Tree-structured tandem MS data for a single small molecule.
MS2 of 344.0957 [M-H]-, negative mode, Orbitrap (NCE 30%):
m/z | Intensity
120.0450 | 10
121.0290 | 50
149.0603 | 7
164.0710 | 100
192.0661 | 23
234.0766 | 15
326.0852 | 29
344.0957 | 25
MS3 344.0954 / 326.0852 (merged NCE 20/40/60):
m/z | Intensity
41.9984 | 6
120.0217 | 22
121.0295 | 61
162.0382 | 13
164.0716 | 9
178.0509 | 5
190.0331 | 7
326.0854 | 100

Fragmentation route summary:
C18H18NO4S-, minus H2O gives C18H16NO3S-
formula: C18H19NO4S
smiles: O=C(OC)c1ccc(C(=O)NCC2(O)CCCc3sccc32)cc1
